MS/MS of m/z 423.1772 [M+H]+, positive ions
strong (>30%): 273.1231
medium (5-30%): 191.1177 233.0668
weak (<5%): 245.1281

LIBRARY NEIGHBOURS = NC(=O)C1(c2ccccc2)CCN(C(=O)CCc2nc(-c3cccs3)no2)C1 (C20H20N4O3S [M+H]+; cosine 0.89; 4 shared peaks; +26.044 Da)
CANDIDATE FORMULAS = C14H32Cl2N4O6 (+0.1 ppm), C18H26ClF3N4O2 (+0.7 ppm), C21H22N6O4 (-0.8 ppm), C16H23ClN10O2 (+1.2 ppm), C18H23FN6O5 (-3.5 ppm); 92 CHNOPSFCl formulas within 5 ppm
FORMULA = C21H22N6O4
FRAGMENTS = 273.1231 C15H17N2O3+, 233.0668 C10H9N4O3+, 191.1177 C11H15N2O+
SMILES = Cc1ccc(N2CCN(C(=O)CCC(=O)Nc3ccc4[nH]c(=O)[nH]c4n3)CC2=O)cc1
INSTRUMENT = Orbitrap ID-X
COLLISION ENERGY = 20% (normalized)
